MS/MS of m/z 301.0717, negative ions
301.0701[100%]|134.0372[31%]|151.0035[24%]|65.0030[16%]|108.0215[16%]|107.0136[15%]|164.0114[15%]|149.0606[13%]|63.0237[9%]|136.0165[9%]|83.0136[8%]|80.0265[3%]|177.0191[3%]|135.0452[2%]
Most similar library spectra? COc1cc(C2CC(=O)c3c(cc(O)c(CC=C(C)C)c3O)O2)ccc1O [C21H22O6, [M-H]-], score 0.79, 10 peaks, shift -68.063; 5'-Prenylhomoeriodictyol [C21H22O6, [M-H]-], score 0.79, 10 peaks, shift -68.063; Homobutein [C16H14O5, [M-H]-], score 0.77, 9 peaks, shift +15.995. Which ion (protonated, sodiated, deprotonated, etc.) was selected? [M-H]-. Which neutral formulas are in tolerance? C16H14O6 (-0.2 ppm), C17H18OS2 (-3.1 ppm), C10H15N4O5P (+3.2 ppm), C11H23ClO3S2 (+4.2 ppm), C10H23O4PS2 (+4.8 ppm); 33 CHNOPSFCl formulas within 5 ppm. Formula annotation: C16H14O6. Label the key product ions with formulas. 164.0114 C8H4O4-, 151.0035 C7H3O4-, 134.0372 C8H6O2-, 108.0215 C6H4O2-, 107.0136 C6H3O2-. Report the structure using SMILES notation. COc1cc(C2CC(=O)c3c(O)cc(O)cc3O2)ccc1O. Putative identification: Homoeriodictyol. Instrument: Orbitrap ID-X. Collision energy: merged NCE 20/45/60.
